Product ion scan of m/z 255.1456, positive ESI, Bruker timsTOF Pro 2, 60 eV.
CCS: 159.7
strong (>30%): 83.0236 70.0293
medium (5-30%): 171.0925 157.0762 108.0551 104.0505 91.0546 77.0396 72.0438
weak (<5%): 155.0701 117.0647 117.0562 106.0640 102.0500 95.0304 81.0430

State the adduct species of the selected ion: [M+H]+. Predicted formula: C11H18N4O3. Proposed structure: c1(CNC(=O)N2CCOC(CC)C2)nc(C)no1.
